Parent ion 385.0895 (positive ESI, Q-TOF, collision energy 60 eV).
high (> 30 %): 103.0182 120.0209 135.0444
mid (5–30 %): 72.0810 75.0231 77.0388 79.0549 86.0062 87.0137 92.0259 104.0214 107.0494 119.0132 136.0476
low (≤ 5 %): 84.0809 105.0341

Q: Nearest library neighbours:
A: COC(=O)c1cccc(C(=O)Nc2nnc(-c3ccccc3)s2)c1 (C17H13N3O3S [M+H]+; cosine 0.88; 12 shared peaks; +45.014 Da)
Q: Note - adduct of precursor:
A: [M+H]+
Q: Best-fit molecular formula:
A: C16H20N2O5S2
Q: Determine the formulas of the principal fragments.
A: 135.0444 C8H7O2+, 120.0209 C7H4O2+, 119.0132 C7H3O2+, 107.0494 C7H7O+, 103.0182 C7H3O+, 86.0062 C3H4NS+, 77.0388 C6H5+, 75.0231 C6H3+
Q: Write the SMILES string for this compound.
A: COC(=O)c1cccc(S(=O)(=O)N2CSCC2C(=O)N(C)C2CC2)c1
